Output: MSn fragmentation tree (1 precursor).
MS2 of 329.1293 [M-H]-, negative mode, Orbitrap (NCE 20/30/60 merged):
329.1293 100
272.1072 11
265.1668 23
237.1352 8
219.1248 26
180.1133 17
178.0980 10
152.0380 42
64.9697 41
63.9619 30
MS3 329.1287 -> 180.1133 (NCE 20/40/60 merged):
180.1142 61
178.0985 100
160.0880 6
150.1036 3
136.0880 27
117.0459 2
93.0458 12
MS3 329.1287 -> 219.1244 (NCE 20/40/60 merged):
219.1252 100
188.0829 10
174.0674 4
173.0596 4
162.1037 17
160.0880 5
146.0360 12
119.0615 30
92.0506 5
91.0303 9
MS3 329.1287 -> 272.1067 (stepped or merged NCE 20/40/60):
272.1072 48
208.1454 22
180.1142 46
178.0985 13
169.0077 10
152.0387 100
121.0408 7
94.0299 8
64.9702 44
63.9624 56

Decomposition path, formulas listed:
C13H21N4O4S- -(C4H7NO3S)-> C9H14N3O-
C13H21N4O4S- -(C2H3NO)-> C11H18N3O3S-
Predicted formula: C13H22N4O4S
Can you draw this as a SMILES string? CCOCCNS(=O)(=O)c1cccc(N(C)CC(=O)NC)n1
